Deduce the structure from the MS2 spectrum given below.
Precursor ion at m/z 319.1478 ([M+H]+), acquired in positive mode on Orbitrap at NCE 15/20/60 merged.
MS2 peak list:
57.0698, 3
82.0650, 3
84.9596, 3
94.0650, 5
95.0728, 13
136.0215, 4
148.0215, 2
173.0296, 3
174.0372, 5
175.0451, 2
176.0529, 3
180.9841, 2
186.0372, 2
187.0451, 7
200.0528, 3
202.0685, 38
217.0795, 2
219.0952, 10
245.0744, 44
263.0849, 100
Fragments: 263.0849 C13H15N2O2S+, 245.0744 C13H13N2OS+, 219.0952 C12H15N2S+, 202.0685 C12H12NS+, 95.0728 C6H9N+
Neutral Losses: C4H8 (butene) to 263.0849; C5H8O2 (C5H8O2 (Boc group as isobutene + CO2)) to 219.0952
Formula: C17H22N2O2S
Groups: carbamate, benzene ring, piperidine, thiazole
Smiles: c1(C2CCN(C(=O)OC(C)(C)C)CC2)nc2ccccc2s1
